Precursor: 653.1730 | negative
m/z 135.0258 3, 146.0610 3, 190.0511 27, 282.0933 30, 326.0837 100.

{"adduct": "[2M-H]-", "formula": "C18H14FNO4", "fragments": "326.0837 C18H13FNO4-; 282.0933 C17H13FNO2-; 190.0511 C10H8NO3-; 146.0610 C9H8NO-", "rdbe": "12", "groups": "carboxylic acid, amide, benzene ring, furan, aryl fluoride", "smiles": "Cc1cc(C)c(C(=O)O)cc1NC(=O)c1cc2cccc(F)c2o1", "instrument": "Bruker timsTOF Pro 2", "collision_energy": "40 eV", "ccs": "251.9"}
